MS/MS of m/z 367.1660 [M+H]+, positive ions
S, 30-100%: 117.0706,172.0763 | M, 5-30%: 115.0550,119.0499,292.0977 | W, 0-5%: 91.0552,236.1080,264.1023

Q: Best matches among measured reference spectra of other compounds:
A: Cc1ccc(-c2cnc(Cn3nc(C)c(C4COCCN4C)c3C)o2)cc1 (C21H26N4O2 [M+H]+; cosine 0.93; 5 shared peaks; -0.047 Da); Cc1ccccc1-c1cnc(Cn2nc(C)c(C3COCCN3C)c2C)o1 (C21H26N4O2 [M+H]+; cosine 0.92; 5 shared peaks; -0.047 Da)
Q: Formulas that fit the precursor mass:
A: C18H23FN2O5 (-1.0 ppm), C21H22N2O4 (+2.1 ppm), C19H27O5P (-2.4 ppm), C20H27ClO4 (-2.9 ppm), C21H23ClN4 (-6.6 ppm); 79 CHNOPSFCl formulas within 10 ppm
Q: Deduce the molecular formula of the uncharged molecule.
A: C21H22N2O4
Q: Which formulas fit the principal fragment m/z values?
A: 292.0977 C18H14NO3+, 172.0763 C11H10NO+, 119.0499 C8H7O+
Q: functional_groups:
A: amide, alcohol, benzene ring
Q: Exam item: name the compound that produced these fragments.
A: N-(2-hydroxypropyl)-3-{[5-(2-methylphenyl)-1,3-oxazol-2-yl]methoxy}benzamide
Q: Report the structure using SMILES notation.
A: c1ccc(C)c(-c2cnc(COc3cccc(C(=O)NCC(C)O)c3)o2)c1
Q: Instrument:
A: Bruker timsTOF Pro 2
Q: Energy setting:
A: 40 eV
Q: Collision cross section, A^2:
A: 192.7
